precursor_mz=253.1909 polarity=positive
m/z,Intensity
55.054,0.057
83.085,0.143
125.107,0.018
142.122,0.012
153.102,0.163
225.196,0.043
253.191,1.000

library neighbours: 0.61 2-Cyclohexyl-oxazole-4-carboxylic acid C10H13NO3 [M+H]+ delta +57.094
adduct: [M+H]+
neutral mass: 252.1838
candidate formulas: C14H24N2O2 (-0.6 ppm), C9H25ClN6 (+2.8 ppm), C7H24N8S (-3.3 ppm)
formula: C14H24N2O2
fragments: 153.102 C8H13N2O+; 83.085 C6H11+; 55.054 C4H7+
smiles: CC(C)CC1COC(C2=NC(CC(C)C)CO2)=N1
name: (4R,4'R)-4,4'-Diisobutyl-4,4',5,5'-tetrahydro-2,2'-bioxazole
instrument: Orbitrap ID-X
collision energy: 20% (normalized)
